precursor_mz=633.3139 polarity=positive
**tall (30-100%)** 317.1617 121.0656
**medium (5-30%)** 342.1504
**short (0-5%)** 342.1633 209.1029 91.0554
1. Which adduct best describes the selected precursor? [2M+H]+
2. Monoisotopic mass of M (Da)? 316.1535
3. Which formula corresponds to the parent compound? C16H20N4O3
4. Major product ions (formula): 317.1617 C16H21N4O3+; 121.0656 C8H9O+
5. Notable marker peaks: 121.0656 = methoxybenzyl
6. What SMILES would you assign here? COc1ccc(CN2CCCN(c3nnc(C)o3)CC2=O)cc1
7. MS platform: Bruker timsTOF Pro 2
8. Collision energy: 20/40/60 eV combined
9. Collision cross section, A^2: 243.2
